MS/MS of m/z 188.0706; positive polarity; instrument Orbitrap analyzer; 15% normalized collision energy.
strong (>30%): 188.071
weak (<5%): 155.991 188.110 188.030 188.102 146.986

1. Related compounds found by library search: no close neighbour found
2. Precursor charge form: [M+H]+
3. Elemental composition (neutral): C11H9NO2
4. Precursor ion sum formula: C11H10NO2+
